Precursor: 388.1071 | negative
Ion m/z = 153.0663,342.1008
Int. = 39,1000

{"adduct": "[M+HCOO]-", "formula": "C18H18ClN3O2", "neutral_losses": "CH2O2 (formic acid from the adduct) to 342.1008", "rdbe": "11", "smiles": "O=C(CNC(=O)c1cncc(-c2ccc(Cl)cc2)c1)NCC1CC1", "instrument": "Orbitrap ID-X", "collision_energy": "20% (normalized)"}
